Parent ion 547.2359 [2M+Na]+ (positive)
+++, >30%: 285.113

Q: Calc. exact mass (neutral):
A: 262.1230
Q: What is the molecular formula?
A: C13H15FN4O
Q: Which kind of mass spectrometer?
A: Bruker timsTOF Pro 2
Q: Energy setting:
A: 20/40/60 eV combined
Q: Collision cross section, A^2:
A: 237.5
